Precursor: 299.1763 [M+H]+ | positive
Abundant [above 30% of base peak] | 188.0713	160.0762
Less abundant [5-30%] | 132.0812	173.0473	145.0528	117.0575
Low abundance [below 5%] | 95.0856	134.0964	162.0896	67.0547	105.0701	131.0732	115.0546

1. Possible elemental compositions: C15H23FN2O3 (-0.8 ppm), C16H27O3P (-2.5 ppm), C18H22N2O2 (+3.0 ppm); 24 CHNOPSFCl formulas within 10 ppm
2. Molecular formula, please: C18H22N2O2
3. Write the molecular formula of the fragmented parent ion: C18H23N2O2+
4. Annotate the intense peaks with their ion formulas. 188.0713 C11H10NO2+; 173.0473 C10H7NO2+; 160.0762 C10H10NO+; 145.0528 C9H7NO+; 134.0964 C9H12N+; 132.0812 C9H10N+; 117.0575 C8H7N+; 95.0856 C7H11+
5. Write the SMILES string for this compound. CC1(C)C(=O)Nc2cc(C(=O)NCC3(C4CC4)CC3)ccc21
6. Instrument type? Bruker timsTOF Pro 2
7. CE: 40 eV
8. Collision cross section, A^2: 178.0
